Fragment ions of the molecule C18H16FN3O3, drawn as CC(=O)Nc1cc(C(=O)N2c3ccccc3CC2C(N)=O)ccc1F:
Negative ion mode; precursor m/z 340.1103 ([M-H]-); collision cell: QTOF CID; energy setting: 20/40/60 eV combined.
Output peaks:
Tall: 320.1051 [C18H14N3O3-]; 340.1112 [C18H15FN3O3-]
Medium: 116.0506 [C8H6N-]; 132.0455 [C8H6NO-]; 153.0475 [C7H6FN2O-]; 157.0404 [C9H5N2O-]; 175.0516 [C9H7N2O2-]; 298.0996 [C16H13FN3O2-]
